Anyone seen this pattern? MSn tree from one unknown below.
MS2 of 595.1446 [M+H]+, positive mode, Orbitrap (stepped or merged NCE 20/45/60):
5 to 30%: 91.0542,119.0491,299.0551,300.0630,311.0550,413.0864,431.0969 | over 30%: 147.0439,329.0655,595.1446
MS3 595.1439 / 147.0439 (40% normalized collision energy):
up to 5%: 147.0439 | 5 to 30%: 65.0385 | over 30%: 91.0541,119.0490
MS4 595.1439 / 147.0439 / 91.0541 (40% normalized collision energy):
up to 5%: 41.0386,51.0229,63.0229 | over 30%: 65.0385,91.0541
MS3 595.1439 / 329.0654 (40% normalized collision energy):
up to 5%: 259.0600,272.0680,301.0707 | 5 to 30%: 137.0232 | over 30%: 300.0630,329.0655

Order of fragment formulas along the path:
C30H27O13+, minus C21H20O11 gives C9H7O2+, minus C2O2 gives C7H7+
C30H27O13+, minus C13H14O6 gives C17H13O7+
formula	C30H26O13
smiles	O=C(C=Cc1ccc(O)cc1)OC1C(c2c(O)cc(O)c3c(=O)cc(-c4ccc(O)c(O)c4)oc23)OC(CO)C(O)C1O
name	Orientin-2''-O-p-trans-coumarate
